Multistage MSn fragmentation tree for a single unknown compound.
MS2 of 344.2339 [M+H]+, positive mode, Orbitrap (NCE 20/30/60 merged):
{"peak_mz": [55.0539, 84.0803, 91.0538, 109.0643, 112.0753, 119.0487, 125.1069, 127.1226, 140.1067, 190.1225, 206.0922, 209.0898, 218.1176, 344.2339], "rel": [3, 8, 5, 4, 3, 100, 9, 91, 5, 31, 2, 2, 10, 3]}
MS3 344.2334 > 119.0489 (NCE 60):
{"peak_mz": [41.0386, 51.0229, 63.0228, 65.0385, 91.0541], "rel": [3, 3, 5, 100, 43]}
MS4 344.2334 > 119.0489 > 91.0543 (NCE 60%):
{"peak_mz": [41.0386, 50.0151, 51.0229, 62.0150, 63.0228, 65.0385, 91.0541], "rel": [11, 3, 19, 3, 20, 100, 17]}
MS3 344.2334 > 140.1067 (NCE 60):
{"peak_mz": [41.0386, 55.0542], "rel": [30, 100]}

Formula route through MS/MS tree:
C20H30N3O2+ -(C12H23N3O)-> C8H7O+ -(CO)-> C7H7+
C20H30N3O2+ -(C12H16N2O)-> C8H14NO+
{"formula": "C20H29N3O2", "smiles": "Cc1ccc(C(=O)NC(C(=O)N2CCN3CCCC3C2)C(C)C)cc1"}
